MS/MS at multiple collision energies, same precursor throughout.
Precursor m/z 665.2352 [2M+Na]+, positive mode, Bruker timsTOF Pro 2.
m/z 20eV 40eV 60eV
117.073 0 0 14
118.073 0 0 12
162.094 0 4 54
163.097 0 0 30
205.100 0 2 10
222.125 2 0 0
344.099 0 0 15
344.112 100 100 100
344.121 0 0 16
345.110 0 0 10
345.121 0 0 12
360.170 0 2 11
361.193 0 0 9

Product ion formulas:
344.112 C17H15N5NaO2+
Elemental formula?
C17H15N5O2
Which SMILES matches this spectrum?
Cc1cccc(C(=O)Nc2ccc(-n3ccc(C(N)=O)n3)cc2)n1
